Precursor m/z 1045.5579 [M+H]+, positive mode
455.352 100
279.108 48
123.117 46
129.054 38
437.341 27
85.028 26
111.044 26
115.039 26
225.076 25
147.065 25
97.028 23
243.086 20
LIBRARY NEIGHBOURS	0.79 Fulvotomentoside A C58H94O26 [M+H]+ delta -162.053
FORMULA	C52H84O21
FRAGMENTS	455.352 C30H47O3+; 437.341 C30H45O2+; 279.108 C11H19O8+; 129.054 C6H9O3+; 85.028 C4H5O2+
CLASS	Prenol lipids
GROUPS	alcohol; glycoside; steroid-type tetracycle
SMILES	CC(C)=CC1CC(C)(O)C2C3CCC4C5(C)CCC(OC6OCC(O)C(OC7OC(CO)C(O)C(O)C7OC7OCC(O)C(O)C7O)C6OC6OC(C)C(O)C(O)C6O)C(C)(C)C5CCC4(C)C34COC2(C4)O1
NAME	Jujuboside B
REPORTED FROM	Ziziphus jujuba, Ziziphus spina-christi, Hovenia dulcis
INSTRUMENT	Orbitrap ID-X
COLLISION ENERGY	NCE 20
